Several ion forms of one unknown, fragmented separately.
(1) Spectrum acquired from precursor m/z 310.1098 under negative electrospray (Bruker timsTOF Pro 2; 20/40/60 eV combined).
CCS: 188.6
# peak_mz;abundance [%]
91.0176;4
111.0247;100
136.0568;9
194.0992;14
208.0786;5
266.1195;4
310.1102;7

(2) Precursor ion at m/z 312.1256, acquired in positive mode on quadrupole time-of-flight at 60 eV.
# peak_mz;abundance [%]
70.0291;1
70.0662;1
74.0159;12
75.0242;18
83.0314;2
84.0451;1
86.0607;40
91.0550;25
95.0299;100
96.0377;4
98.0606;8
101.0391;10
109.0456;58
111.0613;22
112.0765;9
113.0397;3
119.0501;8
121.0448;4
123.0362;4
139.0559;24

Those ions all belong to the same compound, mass 311.1171 from 310.1098 as [M-H]-, 311.1183 from 312.1256 as [M+H]+.
Question: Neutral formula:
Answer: C15H18FNO5
Question: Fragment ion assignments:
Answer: from the [M+H]+ precursor, 139.0559 C8H8FO+; 111.0613 C7H8F+; 109.0456 C7H6F+; 95.0299 C6H4F+; 86.0607 C4H8NO+
Question: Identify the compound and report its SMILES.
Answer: CC(Oc1cccc(F)c1)C(=O)N1CCOCC1CC(=O)O
